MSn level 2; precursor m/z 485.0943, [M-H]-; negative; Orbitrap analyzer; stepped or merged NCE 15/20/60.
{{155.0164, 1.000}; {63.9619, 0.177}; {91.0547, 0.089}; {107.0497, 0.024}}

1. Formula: C24H23ClN2O5S
2. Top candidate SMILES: Cc1ccc(S(=O)(=O)N(CC(=O)Nc2ccc3c(c2)OCCO3)Cc2ccc(Cl)cc2)cc1
